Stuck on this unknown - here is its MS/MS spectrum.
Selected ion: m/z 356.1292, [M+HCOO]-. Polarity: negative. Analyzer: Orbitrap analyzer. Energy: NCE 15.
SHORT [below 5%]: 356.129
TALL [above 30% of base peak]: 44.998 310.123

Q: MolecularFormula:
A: C14H21N3O3S
Q: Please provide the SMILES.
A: Cc1ncccc1C(=O)NCC1CCN(S(C)(=O)=O)CC1
